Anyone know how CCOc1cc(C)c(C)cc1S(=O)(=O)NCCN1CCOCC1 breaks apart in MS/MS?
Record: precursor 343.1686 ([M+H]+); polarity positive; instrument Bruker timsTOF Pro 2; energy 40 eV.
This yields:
70.0654	100
84.0809	64
93.0701	32
100.0760	201
114.0917	999
123.0809	55
137.0599	33
141.0372	205
167.0528	32
169.0324	574
193.0645	40
256.1005	45
Ion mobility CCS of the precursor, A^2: 181.9
